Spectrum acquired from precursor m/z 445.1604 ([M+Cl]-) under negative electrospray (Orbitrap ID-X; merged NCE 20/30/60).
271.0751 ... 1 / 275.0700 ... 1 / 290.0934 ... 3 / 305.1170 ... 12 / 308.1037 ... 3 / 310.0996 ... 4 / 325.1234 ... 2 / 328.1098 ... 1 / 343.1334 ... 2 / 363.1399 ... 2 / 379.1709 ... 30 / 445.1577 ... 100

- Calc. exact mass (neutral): 410.1905
- Neutral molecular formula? C22H28F2O5
- Assign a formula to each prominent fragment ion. 379.1709 C21H25F2O4-
- Write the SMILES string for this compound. CC1CC2C3CC(F)C4=CC(=O)C=CC4(C)C3(F)C(O)CC2(C)C1(O)C(=O)CO
